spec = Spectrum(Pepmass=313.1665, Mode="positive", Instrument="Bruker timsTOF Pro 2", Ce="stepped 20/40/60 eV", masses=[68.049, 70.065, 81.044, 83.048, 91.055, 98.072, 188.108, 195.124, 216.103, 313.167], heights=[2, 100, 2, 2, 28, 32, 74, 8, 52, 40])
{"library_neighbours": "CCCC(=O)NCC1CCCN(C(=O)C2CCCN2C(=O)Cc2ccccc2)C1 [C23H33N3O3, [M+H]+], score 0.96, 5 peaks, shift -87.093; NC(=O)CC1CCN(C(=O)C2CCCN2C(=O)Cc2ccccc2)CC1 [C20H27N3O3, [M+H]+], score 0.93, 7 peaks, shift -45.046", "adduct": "[M+H]+", "formula": "C17H20N4O2", "fragments": "216.103 C13H14NO2+; 188.108 C12H14NO+; 98.072 C4H8N3+; 91.055 C7H7+; 70.065 C4H8N+", "name": "N-(1-methyl-1H-pyrazol-5-yl)-1-(2-phenylacetyl)pyrrolidine-2-carboxamide", "smiles": "Cn1nccc1NC(=O)C1CCCN1C(=O)Cc1ccccc1"}
